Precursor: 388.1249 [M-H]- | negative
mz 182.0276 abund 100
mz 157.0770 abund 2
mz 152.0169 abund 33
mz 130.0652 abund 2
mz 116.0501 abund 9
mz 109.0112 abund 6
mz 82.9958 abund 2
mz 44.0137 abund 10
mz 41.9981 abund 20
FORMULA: C18H20FN5O2S
FRAGMENTS: 182.0276 C8H8NO2S-; 152.0169 C7H6NOS-; 109.0112 C6H5S-; 44.0137 CH2NO-; 41.9981 CNO-
DIAGNOSTIC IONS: 41.9981 = cyanate
SMILES: Cc1c(NC(=O)NC(CCO)c2cccs2)nnn1Cc1ccccc1F
INSTRUMENT: Orbitrap ID-X
COLLISION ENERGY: merged NCE 15/20/60
